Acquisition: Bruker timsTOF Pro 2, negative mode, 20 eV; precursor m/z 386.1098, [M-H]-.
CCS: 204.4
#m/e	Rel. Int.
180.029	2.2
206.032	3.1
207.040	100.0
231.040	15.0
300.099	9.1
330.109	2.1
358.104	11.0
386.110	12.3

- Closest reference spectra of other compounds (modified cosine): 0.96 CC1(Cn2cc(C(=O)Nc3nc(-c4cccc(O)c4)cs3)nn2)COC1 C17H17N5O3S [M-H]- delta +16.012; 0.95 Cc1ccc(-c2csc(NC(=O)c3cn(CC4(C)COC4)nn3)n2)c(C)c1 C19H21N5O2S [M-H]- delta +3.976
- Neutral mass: 387.1165
- What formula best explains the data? C18H18FN5O2S
- SMILES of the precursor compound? Cc1sc(NC(=O)c2cn(CC3(C)COC3)nn2)nc1-c1ccc(F)cc1
